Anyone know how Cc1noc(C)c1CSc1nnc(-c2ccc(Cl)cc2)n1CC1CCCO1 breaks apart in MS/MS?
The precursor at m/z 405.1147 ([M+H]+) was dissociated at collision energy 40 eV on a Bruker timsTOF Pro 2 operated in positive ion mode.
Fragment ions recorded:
HIGH (over 30%): 296.062 [C13H15ClN3OS+],110.061 [C6H8NO+],212.005 [C8H7ClN3S+],68.050 [C4H6N+]. MID (5 to 30%): 85.065 [C5H9O+],67.054 [C5H7+],165.022,138.011. LOW (up to 5%): 278.052 [C13H13ClN3S+].
